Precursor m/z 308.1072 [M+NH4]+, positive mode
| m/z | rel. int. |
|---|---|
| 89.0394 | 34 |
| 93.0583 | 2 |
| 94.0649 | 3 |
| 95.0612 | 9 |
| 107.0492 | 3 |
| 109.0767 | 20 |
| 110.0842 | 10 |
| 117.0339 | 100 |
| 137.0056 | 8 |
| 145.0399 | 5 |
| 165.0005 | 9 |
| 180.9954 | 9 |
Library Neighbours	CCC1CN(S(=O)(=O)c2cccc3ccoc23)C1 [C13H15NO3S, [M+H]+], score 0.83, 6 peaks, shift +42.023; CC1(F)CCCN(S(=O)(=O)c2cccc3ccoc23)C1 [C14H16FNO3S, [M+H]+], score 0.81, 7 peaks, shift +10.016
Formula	C14H14N2O3S
Fragments	165.0005 C8H5O2S+, 117.0339 C8H5O+, 110.0842 C6H10N2+, 109.0767 C6H9N2+, 89.0394 C7H5+
Rdbe	9
Smiles	CC1(C)CC1(C#N)NS(=O)(=O)c1cccc2ccoc12
Instrument	Bruker timsTOF Pro 2
Collision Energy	40 eV
Ccs	172.7
